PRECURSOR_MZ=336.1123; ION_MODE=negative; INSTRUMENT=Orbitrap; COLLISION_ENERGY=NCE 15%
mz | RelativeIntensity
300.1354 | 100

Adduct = [M+Cl]-
Candidate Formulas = C16H19N3O3 (+0.9 ppm), C13H20FN3O4 (-2.9 ppm), C8H23N5O5S (+3.0 ppm), C13H26ClF2NS (-4.5 ppm); 15 CHNOPSFCl formulas within 5 ppm
Formula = C16H19N3O3
Rdbe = 9
Smiles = CC1(C)CC(NC(=O)c2cc(-c3ccccc3O)n[nH]2)CO1
